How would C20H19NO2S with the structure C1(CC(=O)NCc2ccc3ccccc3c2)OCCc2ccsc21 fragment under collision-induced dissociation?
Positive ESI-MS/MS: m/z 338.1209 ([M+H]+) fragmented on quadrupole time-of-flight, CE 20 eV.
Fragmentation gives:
tall, >30% | 141.0706
medium, 5-30% | 111.0268,137.0424,139.0219,155.0532,167.0862,279.0843,338.1219
short, <5% | 156.0811,196.0428
CCS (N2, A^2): 177.8
